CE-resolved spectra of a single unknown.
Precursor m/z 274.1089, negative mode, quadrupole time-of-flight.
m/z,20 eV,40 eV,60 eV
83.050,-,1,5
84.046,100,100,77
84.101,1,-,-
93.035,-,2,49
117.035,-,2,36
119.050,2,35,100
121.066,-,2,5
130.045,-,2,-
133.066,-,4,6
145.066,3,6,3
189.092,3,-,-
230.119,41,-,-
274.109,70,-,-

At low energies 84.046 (C4H6NO-) dominates the spectrum; 119.050 (C8H7O-) does so at high energies.
1. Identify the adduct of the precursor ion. [M-H]-
2. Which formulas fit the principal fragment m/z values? 230.119 C14H16NO2-, 119.050 C8H7O-, 117.035 C8H5O-, 93.035 C6H5O-, 84.046 C4H6NO-
3. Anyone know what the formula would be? C15H17NO4
4. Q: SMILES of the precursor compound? CC(NC(=O)C1(C(=O)O)CC1)C1COc2ccccc21
